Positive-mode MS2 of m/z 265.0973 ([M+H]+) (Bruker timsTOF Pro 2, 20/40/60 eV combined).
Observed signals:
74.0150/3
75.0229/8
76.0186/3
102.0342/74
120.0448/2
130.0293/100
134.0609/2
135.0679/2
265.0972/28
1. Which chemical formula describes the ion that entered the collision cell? C16H13N2O2+
2. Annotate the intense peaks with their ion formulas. 130.0293 C8H4NO+, 102.0342 C7H4N+, 75.0229 C6H3+
3. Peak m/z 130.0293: C8H4NO+
4. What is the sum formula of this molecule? C16H12N2O2
5. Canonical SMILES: N#Cc1cccc(C(=O)N2CCOc3ccccc32)c1
